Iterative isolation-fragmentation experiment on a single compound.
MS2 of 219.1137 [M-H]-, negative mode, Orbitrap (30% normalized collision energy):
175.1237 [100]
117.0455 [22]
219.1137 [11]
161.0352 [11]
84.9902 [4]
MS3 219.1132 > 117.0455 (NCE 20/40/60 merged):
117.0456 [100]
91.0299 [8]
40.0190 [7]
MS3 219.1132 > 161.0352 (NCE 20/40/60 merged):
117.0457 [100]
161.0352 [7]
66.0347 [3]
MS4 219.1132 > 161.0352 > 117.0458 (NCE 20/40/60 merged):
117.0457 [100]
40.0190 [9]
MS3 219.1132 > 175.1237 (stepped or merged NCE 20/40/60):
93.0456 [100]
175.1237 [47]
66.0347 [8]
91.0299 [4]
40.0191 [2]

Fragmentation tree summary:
C12H15N2O2- -(C5H10O2)-> C7H5N2-
C12H15N2O2- -(C4H10)-> C8H5N2O2- -(CO2)-> C7H5N2-
C12H15N2O2- -(CO2)-> C11H15N2-
{"formula": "C12H16N2O2", "smiles": "CC1CCCCN1c1cc(C(=O)O)ccn1"}
